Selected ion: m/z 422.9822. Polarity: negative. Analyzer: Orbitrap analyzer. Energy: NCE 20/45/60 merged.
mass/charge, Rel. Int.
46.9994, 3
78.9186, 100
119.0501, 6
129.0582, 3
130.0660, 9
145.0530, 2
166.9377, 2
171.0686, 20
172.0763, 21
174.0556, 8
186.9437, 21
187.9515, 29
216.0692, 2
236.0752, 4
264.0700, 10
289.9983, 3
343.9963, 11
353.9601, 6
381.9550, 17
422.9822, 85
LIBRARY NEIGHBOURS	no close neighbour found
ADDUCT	[M-H]-
FORMULA	C17H14BrFN2O3S
SMILES	Cc1noc(C)c1-c1ccc(S(=O)(=O)Nc2ccc(Br)cc2F)cc1
NAME	N-(4-BROMO-2-FLUOROPHENYL)-4-(3,5-DIMETHYL-1,2-OXAZOL-4-YL)BENZENE-1-SULFONAMIDE
